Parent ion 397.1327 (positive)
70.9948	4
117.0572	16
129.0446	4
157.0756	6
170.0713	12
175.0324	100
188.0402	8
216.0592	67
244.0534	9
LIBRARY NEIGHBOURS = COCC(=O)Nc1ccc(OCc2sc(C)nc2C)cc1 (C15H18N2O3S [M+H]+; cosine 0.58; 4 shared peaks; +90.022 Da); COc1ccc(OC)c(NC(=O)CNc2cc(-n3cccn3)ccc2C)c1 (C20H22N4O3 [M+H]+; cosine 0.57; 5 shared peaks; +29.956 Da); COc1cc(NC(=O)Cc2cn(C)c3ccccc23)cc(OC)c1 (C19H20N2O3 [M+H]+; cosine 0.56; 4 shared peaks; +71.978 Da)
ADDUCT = [M+H]+
FORMULA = C20H20N4O3S
FRAGMENTS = 216.0592 C11H10N3S+; 170.0713 C10H8N3+; 117.0572 C8H7N+
RDBE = 13
GROUPS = amide, methoxy, thioether, benzene ring, pyridine, pyrimidine
SMILES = c1(NC(=O)CSc2cc(-c3ccccn3)nc(C)n2)ccc(OC)c(OC)c1
INSTRUMENT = Orbitrap ID-X
COLLISION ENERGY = 60% (normalized)
